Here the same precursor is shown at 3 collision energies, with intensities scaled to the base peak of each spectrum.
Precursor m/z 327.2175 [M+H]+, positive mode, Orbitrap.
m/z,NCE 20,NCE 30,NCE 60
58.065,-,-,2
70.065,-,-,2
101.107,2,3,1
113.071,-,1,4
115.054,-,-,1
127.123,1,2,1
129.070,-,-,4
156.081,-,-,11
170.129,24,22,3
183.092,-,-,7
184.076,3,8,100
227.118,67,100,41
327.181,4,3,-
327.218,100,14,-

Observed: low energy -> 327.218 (C19H27N4O+) base peak; high energy -> 184.076 (C12H10NO+) base peak.
Which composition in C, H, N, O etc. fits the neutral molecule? C19H26N4O
Q: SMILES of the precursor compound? c1ccc(-c2cc(C(=O)NCCN3CCN(C)CC3)n(C)c2)cc1
Proposed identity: 1-METHYL-N-[2-(4-METHYLPIPERAZIN-1-YL)ETHYL]-4-PHENYL-1H-PYRROLE-2-CARBOXAMIDE
